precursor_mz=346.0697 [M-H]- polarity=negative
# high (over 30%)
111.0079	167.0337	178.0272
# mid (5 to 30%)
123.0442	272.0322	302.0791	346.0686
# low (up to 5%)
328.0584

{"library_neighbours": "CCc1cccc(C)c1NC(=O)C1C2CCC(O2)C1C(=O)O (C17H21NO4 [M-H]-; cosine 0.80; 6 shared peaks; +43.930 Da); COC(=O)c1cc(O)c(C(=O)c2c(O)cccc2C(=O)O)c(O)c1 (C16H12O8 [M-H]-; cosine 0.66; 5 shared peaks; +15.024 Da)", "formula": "C15H13F4NO4", "precursor_ion": "C15H12F4NO4-", "neutral_losses": "H2O (water) to 328.0584, CO2 (carbon dioxide) to 302.0791", "smiles": "O=C(O)C1C2CCC(O2)C1C(=O)Nc1ccc(F)c(C(F)(F)F)c1", "instrument": "Orbitrap ID-X", "collision_energy": "20% (normalized)"}
